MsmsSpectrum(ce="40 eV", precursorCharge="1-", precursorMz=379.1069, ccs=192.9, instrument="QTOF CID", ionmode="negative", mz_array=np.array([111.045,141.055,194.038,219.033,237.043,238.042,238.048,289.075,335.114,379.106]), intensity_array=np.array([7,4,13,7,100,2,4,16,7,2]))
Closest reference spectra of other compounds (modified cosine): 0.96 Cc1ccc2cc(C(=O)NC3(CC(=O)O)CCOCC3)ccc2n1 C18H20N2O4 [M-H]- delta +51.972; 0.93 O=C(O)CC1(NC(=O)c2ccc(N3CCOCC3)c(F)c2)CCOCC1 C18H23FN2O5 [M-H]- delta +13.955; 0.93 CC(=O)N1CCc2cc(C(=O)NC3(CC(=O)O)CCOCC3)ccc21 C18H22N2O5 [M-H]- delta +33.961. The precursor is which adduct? [M-H]-. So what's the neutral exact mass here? 380.1139. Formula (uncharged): C18H21ClN2O5. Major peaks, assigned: 335.114 C17H20ClN2O3-; 289.075 C15H14ClN2O2-; 237.043 C11H10ClN2O2-; 219.033 C11H8ClN2O-; 194.038 C10H9ClNO-; 141.055 C7H9O3-; 111.045 C6H7O2-. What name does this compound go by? 2-{4-[4-chloro-3-(2-oxopyrrolidin-1-yl)benzamido]oxan-4-yl}acetic acid. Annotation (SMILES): O=C(O)CC1(NC(=O)c2ccc(Cl)c(N3CCCC3=O)c2)CCOCC1.
